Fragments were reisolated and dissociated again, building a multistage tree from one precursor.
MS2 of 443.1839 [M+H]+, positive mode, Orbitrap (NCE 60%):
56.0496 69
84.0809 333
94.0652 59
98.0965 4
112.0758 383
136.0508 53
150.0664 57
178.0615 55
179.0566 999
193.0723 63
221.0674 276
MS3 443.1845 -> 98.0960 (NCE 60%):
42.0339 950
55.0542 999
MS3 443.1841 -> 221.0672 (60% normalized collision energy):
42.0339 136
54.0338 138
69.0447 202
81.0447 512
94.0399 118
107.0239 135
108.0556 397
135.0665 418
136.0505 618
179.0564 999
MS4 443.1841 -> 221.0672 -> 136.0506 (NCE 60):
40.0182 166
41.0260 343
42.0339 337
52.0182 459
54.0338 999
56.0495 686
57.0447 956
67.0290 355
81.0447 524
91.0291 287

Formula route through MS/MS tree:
C21H24FN6O4+ -(C15H12FN5O4)-> C6H12N+
C21H24FN6O4+ -(C12H15FN2O)-> C9H9N4O3+
1. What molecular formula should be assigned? C21H23FN6O4
2. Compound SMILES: Cn1c(=O)[nH]c(=O)c2[nH]c(CCC(=O)N3CCC(C(=O)Nc4cccc(F)c4)CC3)nc21
